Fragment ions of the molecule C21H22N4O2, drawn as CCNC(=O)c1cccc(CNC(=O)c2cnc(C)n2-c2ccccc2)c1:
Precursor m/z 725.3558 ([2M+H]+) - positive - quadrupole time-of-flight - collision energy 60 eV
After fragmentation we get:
[119.049:5 / 159.091:17 / 185.071:17 / 318.123:100 / 363.182:88]
Ion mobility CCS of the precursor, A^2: 269.9
